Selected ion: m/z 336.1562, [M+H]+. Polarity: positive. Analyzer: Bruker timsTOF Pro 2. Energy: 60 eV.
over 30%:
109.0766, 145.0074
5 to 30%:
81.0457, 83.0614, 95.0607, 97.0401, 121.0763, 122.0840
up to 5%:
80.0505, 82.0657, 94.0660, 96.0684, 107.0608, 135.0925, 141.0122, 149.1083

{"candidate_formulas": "C14H23F2N3O2S (+3.0 ppm), C19H26ClNS (+4.4 ppm), C12H25F3NO4P (+4.8 ppm); 43 CHNOPSFCl formulas within 10 ppm", "formula": "C14H23F2N3O2S", "smiles": "CC(C)N(CC(F)F)S(=O)(=O)c1cn(C)nc1C1CCCC1"}
